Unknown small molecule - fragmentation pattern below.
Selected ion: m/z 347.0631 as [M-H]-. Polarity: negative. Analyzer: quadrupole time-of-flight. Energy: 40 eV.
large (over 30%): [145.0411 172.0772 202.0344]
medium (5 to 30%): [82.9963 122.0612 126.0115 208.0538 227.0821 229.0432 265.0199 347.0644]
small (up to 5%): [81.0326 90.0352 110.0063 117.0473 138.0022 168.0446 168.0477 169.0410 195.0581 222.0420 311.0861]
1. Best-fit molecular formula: C17H17ClN2O2S
2. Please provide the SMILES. CC1CC1C(=O)Nc1ccc(Cl)c(C(=O)NCc2cccs2)c1
3. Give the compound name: 2-chloro-5-(2-methylcyclopropaneamido)-N-[(thiophen-2-yl)methyl]benzamide
